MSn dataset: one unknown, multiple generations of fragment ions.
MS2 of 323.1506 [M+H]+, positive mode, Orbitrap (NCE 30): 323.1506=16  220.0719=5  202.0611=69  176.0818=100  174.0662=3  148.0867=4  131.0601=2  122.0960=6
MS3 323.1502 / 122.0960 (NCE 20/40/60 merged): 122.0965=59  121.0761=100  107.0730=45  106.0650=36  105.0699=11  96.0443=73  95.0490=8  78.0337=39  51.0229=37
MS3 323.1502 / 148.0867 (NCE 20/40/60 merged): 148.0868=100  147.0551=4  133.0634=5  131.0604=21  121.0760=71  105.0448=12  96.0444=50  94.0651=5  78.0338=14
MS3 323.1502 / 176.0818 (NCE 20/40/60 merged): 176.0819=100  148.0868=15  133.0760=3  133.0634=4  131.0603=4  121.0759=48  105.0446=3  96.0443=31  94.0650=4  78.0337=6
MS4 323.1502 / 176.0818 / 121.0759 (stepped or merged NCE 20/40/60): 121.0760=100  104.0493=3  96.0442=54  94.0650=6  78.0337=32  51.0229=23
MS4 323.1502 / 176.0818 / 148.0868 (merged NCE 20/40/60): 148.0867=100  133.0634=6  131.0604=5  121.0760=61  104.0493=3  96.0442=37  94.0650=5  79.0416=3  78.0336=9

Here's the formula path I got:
C18H19N4O2+, minus C10H7N3O2 gives C8H12N+
C18H19N4O2+, minus C10H9NO2 gives C8H10N3+
C18H19N4O2+, minus C9H9NO gives C9H10N3O+, minus C2HNO gives C7H9N2+
C18H19N4O2+, minus C9H9NO gives C9H10N3O+, minus CO gives C8H10N3+
What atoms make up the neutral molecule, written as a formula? C18H18N4O2
Best-matching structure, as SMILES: Cc1cccc(NC(=O)Nc2c(C)nc3ccccn3c2=O)c1C
